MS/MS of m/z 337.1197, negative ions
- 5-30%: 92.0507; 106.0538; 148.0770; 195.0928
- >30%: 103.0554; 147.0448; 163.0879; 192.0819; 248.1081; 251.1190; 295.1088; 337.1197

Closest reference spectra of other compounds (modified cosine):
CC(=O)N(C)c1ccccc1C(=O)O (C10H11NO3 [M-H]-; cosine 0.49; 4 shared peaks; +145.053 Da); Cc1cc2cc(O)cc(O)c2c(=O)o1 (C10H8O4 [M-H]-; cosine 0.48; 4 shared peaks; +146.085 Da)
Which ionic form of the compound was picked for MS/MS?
[M-H]-
Neutral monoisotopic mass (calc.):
338.1267
Formulas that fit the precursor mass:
C12H23F4O4P (-0.1 ppm), C19H18N2O4 (+0.9 ppm), C16H25ClF2OS (-3.8 ppm), C13H19N6O3P (+4.0 ppm); 34 CHNOPSFCl formulas within 5 ppm
MolecularFormula:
C19H18N2O4
Give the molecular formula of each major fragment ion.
295.1088 C17H15N2O3-; 251.1190 C16H15N2O-; 192.0819 C14H10N-; 163.0879 C9H11N2O-; 147.0448 C9H7O2-
Name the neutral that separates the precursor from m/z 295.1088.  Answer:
C2H2O
Q: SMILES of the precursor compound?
CCC(=O)Nc1ccc(NC(=O)CC2OC(=O)c3ccccc32)cc1
Instrument:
Orbitrap ID-X, MSn scans merged into one pseudo-MS2
CE:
NCE 20/30/40/60 merged
